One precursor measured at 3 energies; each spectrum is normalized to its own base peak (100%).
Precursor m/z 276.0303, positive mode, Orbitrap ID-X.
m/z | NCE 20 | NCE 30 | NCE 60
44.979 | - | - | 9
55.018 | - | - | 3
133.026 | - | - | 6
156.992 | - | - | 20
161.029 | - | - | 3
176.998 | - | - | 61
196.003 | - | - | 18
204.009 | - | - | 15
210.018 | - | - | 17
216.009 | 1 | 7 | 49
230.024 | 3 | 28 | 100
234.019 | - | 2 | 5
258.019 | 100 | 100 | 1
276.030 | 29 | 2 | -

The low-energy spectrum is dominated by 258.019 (C11H7F3NOS+), the high-energy spectrum by 230.024 (C10H7F3NS+).
What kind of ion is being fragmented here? [M+H]+. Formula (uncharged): C11H8F3NO2S. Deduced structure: C(CC(=O)O)c1nc2cc(C(F)(F)F)ccc2s1.
